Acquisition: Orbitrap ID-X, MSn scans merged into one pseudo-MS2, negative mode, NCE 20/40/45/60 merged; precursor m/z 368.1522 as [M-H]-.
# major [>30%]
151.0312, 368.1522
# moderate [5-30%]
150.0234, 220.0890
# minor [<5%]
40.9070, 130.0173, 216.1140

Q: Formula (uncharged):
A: C19H20FN5O2
Q: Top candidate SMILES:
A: N1(C(=O)c2n[nH]c3c2CCCC3)CCC(Nc2nc3c(F)cccc3o2)C1
